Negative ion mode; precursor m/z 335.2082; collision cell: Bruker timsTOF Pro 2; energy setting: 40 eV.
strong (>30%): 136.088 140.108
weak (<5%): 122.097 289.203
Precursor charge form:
[M+HCOO]-
Provide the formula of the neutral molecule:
C16H26N4O
Any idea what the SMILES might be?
CCc1cc(NCCC(=O)NC2CCCCC2)nc(C)n1
